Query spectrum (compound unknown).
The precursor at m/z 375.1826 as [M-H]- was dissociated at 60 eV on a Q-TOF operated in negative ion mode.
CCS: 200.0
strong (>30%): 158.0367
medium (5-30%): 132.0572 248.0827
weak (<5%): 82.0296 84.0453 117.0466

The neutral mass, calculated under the [M-H]- assumption, is 375.1826 + 1.0073 = 376.1899 Da.
Mass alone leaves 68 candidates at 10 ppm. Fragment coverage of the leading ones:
C22H24N4O2 -0.1 ppm, 100%
C12H22F2N10O2 +0.9 ppm, 100%
C17H25ClN8 +2.1 ppm, 100%
C20H29N2O3P -4.5 ppm, 100%
Fragment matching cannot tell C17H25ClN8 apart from C22H24N4O2; the correct formula is C22H24N4O2 (-0.1 ppm, RDBE 13).
Key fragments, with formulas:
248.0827 C15H10N3O-, loss of C7H13NO
158.0367 C8H4N3O-, loss of C14H19NO
132.0572 C7H6N3-, loss of C15H17NO2
117.0466 C7H5N2-, loss of C15H18N2O2
84.0453 C4H6NO-, loss of C18H17N3O
82.0296 C4H4NO-, loss of C18H19N3O
What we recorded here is 3-[(2-oxopyrrolidin-1-yl)methyl]-N-(1-propyl-1H-1,3-benzodiazol-2-yl)benzamide, with formula C22H24N4O2 and SMILES CCCn1c(NC(=O)c2cccc(CN3CCCC3=O)c2)nc2ccccc21.
